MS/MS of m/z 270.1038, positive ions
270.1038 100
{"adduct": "[M+H]+", "candidate_formulas": "C9H20ClN3O2S (+0.2 ppm), C15H12FN3O (+0.3 ppm), C8H20N3O3PS (+0.8 ppm), C17H16ClN (-2.2 ppm), C7H16FN5O3S (+2.7 ppm); 8 CHNOPSFCl formulas within 5 ppm", "formula": "C15H12FN3O", "precursor_ion": "C15H13FN3O+", "rdbe": "11", "instrument": "Orbitrap ID-X", "collision_energy": "NCE 20"}
